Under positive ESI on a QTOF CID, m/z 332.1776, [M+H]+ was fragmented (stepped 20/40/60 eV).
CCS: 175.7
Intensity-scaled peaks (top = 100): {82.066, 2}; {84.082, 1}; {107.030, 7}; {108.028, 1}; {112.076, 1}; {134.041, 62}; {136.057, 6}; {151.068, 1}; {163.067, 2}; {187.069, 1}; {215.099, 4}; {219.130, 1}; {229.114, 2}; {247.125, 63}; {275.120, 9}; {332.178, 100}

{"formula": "C18H22FN3O2", "smiles": "N#Cc1cc(F)ccc1CN1CCC(C(O)C(=O)NC2CC2)CC1"}
